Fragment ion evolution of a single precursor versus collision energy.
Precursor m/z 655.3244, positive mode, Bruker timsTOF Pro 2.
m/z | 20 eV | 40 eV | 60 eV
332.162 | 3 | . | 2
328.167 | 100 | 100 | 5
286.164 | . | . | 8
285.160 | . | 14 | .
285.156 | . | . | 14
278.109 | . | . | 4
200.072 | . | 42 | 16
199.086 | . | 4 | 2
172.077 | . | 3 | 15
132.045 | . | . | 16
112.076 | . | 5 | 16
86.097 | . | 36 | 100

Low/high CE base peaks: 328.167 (C18H22N3O3+) / 86.097 (C5H12N+).
{"adduct": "[2M+H]+", "fragments": "328.167 C18H22N3O3+; 200.072 C12H10NO2+; 172.077 C11H10NO+; 132.045 C8H6NO+; 112.076 C6H10NO+; 86.097 C5H12N+", "formula": "C18H21N3O3", "smiles": "CC1CCN(C(=O)NCc2cccc(NC(=O)c3ccco3)c2)C1"}
